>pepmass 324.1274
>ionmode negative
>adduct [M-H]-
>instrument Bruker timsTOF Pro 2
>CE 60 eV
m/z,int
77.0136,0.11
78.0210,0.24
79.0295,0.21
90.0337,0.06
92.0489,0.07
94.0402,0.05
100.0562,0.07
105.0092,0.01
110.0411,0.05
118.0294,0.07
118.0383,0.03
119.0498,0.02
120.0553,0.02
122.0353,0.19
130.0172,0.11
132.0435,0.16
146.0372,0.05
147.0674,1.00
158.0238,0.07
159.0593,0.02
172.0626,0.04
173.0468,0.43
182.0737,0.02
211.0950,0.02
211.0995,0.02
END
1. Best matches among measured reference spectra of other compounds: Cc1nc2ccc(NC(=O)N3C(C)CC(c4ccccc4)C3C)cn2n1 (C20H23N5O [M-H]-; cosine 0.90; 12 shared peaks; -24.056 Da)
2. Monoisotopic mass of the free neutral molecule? 325.1350
3. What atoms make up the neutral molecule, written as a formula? C14H17F2N5O2
4. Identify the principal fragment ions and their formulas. 173.0468 C8H5N4O-, 147.0674 C7H7N4-, 100.0562 C5H7FN-, 79.0295 C4H3N2-, 78.0210 C4H2N2-
5. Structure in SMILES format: Cc1nc2ccc(NC(=O)N3CCC(F)(F)C(CO)C3)cn2n1
